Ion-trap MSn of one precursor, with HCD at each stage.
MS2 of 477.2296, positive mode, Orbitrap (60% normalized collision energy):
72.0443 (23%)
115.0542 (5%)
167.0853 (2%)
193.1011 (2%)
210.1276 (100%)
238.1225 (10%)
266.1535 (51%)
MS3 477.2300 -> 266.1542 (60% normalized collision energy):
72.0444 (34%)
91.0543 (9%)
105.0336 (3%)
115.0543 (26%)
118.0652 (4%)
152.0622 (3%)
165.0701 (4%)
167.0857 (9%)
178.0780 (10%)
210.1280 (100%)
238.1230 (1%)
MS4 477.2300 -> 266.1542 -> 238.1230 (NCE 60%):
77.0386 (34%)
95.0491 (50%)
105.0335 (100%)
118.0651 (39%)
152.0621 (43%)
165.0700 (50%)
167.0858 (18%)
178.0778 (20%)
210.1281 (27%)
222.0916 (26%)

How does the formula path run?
C29H34ClN2O2+ -(C11H14ClNO)-> C18H20NO+ -(C2H4)-> C16H16NO+
1. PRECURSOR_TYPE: [M+H]+
2. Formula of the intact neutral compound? C29H33ClN2O2
3. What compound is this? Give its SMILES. CN(C)C(=O)C(CCN1CCC(O)(c2ccc(Cl)cc2)CC1)(c1ccccc1)c1ccccc1
4. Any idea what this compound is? loperamide
